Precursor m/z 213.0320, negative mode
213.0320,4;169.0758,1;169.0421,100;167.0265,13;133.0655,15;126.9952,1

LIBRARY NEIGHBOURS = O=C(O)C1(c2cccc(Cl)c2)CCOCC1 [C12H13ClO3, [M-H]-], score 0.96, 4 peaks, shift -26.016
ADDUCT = [M-H]-
NEUTRAL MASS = 214.0397
CANDIDATE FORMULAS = C9H11O4P (-1.0 ppm), C8H7FN2O4 (+1.4 ppm), C10H11ClO3 (-1.8 ppm), C5H8F2N2O5 (-4.0 ppm), C9H3FN6 (-4.9 ppm); 8 CHNOPSFCl formulas within 5 ppm
FORMULA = C10H11ClO3
SMILES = OC(CC)(C(=O)O)c1cccc(Cl)c1
INSTRUMENT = Orbitrap ID-X
COLLISION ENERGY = NCE 20%
